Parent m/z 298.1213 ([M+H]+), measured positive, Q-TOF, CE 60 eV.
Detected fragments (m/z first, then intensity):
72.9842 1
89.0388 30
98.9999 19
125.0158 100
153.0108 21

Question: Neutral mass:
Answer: 297.1132
Question: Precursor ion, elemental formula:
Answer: C15H21ClNO3+
Question: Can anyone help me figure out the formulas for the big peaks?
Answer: 153.0108 C8H6ClO+; 125.0158 C7H6Cl+; 89.0388 C7H5+
Question: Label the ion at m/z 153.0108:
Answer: C8H6ClO+
Question: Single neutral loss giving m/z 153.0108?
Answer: C7H15NO2
Question: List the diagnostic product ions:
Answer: 125.0158 = chlorobenzyl
Question: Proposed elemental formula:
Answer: C15H20ClNO3
Question: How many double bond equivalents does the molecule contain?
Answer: 6
Question: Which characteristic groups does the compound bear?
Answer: carboxylic acid, amide, benzene ring, aryl chloride
Question: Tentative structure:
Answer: Cc1cccc(C(=O)NC(CC(C)(C)C)C(=O)O)c1Cl
